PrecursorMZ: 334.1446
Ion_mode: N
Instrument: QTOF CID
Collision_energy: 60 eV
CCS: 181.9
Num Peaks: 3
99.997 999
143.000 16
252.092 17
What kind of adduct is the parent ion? [M-H]-
Provide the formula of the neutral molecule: C16H22ClN5O
Assigned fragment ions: 99.997 C4H3ClN-
Annotated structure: CN1CCCC(CNC(=O)c2cc(Cl)c[nH]2)C1c1ccnn1C
